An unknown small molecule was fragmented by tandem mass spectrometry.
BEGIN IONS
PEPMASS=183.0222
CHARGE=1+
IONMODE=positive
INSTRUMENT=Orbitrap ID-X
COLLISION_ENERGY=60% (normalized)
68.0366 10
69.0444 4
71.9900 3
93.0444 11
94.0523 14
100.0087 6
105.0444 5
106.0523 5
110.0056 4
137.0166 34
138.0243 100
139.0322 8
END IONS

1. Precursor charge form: [M+H]+
2. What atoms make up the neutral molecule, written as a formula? C7H6N2O2S
3. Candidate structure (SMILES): O=C(O)Cc1csc2nccn12
